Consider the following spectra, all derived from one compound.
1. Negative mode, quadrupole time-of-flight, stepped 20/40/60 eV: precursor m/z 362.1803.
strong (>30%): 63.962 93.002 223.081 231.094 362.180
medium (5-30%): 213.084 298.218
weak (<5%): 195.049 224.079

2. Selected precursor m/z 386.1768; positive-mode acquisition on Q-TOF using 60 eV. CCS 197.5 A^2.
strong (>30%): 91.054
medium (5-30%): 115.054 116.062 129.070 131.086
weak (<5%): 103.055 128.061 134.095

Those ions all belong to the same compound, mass 363.1876 from 362.1803 as [M-H]-, 363.1876 from 386.1768 as [M+Na]+.
Q: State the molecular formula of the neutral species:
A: C20H29NO3S
Q: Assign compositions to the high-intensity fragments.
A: from the [M-H]- precursor, 231.094 C10H17NO3S-, 223.081 C12H15O2S-, 213.084 C10H15NO2S-, 93.002 C2H5O2S-, 63.962 O2S-
Q: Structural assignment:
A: CC1CCCCC1NC(=O)C(C)S(=O)(=O)Cc1ccccc1C1CC1
